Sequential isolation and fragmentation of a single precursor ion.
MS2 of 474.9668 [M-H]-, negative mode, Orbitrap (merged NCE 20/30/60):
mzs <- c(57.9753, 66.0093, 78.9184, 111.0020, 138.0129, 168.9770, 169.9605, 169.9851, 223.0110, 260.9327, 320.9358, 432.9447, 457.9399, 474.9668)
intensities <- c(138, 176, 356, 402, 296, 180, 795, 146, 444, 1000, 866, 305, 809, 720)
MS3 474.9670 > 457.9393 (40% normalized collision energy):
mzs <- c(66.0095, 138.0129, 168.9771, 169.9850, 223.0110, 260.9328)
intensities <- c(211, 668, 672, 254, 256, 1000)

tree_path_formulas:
C14H16BrN6O2S3- -(H3N)-> C14H13BrN5O2S3-
1. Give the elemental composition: C14H17BrN6O2S3
2. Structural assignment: O=S(=O)(NC=NCCSCc1csc(N=C(N)N)n1)c1ccc(Br)cc1
3. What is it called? Ebrotidine
